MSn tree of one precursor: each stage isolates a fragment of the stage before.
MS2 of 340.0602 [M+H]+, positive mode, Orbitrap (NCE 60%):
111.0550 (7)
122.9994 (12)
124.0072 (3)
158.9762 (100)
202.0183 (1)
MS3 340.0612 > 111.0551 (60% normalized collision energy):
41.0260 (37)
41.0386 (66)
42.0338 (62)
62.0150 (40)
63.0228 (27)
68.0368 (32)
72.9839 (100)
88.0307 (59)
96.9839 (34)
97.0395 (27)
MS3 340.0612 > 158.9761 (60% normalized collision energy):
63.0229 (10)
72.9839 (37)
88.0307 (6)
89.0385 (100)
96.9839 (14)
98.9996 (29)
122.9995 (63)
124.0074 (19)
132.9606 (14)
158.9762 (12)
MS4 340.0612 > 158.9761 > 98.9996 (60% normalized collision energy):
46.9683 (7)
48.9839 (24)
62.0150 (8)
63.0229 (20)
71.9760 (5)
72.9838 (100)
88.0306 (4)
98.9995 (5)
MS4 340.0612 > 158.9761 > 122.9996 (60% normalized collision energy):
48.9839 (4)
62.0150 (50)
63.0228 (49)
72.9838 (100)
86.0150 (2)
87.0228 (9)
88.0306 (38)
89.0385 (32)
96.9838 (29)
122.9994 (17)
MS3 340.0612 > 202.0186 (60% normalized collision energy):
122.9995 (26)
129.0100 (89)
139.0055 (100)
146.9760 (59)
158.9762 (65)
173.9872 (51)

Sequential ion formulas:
C15H16Cl2N3O2+ -(C10H9Cl2NO)-> C5H7N2O+
C15H16Cl2N3O2+ -(C8H11N3O2)-> C7H5Cl2+ -(C2HCl)-> C5H4Cl+
C15H16Cl2N3O2+ -(C8H11N3O2)-> C7H5Cl2+ -(ClH)-> C7H4Cl+
C15H16Cl2N3O2+ -(C6H6N2O2)-> C9H10Cl2N+
Formula: C15H15Cl2N3O2
Smiles: CCN(Cc1ccc(Cl)c(Cl)c1)C(=O)c1ccnc(OC)n1
